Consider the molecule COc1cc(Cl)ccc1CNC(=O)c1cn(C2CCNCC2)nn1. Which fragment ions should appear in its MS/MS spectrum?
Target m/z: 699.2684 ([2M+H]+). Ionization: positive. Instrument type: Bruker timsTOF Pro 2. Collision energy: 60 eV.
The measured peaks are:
82.0653:8[C5H8N+] 84.0807:44[C5H10N+] 125.0152:9[C7H6Cl+] 151.0870:3 155.0263:100[C8H8ClO+]
CCS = 264.8
